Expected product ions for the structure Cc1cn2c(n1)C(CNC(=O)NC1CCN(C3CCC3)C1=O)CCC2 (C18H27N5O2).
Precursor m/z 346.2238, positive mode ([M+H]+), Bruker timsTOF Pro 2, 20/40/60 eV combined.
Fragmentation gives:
strong (>30%): 192.114
medium (5-30%): 136.100 135.092 346.225 166.134 149.108
